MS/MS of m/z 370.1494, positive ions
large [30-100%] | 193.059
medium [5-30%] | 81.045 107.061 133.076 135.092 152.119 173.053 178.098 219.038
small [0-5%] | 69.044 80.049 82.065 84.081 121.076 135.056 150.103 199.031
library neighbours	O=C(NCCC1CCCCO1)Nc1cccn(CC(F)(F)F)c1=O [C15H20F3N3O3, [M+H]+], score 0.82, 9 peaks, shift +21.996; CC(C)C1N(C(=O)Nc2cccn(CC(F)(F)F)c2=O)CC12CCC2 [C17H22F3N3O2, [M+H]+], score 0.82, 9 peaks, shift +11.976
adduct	[M+H]+
candidate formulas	C20H26Cl2FN (-1.4 ppm), C16H18F3N5O2 (+2.3 ppm), C17H24ClN3O4 (-9.2 ppm), C10H23F4N5O3S (-9.9 ppm); 80 CHNOPSFCl formulas within 10 ppm
formula	C16H18F3N5O2
fragments	219.038 C8H6F3N2O2+, 193.059 C7H8F3N2O+, 178.098 C9H12N3O+, 173.053 C7H7F2N2O+, 81.045 C4H5N2+
rdbe	9
groups	urea; pyridine; piperidine; pyrazole; trifluoromethyl
smiles	c1(=O)c(NC(=O)N2CCCCC2c2cn[nH]c2)cccn1CC(F)(F)F
instrument	Bruker timsTOF Pro 2
collision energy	40 eV
ccs	181.0
